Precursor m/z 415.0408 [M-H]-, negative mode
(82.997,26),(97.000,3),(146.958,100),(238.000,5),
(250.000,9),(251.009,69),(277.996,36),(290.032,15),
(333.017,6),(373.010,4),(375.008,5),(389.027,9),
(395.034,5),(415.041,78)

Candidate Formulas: C13H12F4N2O9 (+0.4 ppm), C17H15F3N2O3S2 (+1.1 ppm), C9H17ClF3N4O7P (+1.3 ppm), C14H7F2N10O2P (+5.2 ppm); 308 CHNOPSFCl formulas within 10 ppm
Formula: C17H15F3N2O3S2
Fragments: 389.027 C15H12F3N2O3S2-, 277.996 C12H8NO3S2-, 146.958 C4H3O2S2-
Smiles: C#CCN(CC(F)(F)F)C(=O)Cc1ccc(NS(=O)(=O)c2cccs2)cc1
Instrument: Bruker timsTOF Pro 2
Collision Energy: 40 eV
Ccs: 189.2
